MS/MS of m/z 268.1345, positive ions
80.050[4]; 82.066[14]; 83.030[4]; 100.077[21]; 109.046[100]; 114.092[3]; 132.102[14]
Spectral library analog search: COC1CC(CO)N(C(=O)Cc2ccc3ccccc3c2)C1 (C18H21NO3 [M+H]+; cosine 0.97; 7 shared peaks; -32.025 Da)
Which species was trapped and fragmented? [M+H]+
Formulas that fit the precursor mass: C14H18FNO3 (+0.6 ppm), C11H19F2NO4 (-3.7 ppm), C9H21N3O4S (+7.3 ppm), C12H15F2N5 (-8.7 ppm); 16 CHNOPSFCl formulas within 10 ppm
Which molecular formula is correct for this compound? C14H18FNO3
Sum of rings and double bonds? 6
Record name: 2-(2-fluorophenyl)-1-[(2S,4R)-2-(hydroxymethyl)-4-methoxypyrrolidin-1-yl]ethan-1-one
Structure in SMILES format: COC1CC(CO)N(C(=O)Cc2ccccc2F)C1
MS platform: Bruker timsTOF Pro 2
Energy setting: 40 eV
Collision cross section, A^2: 156.9
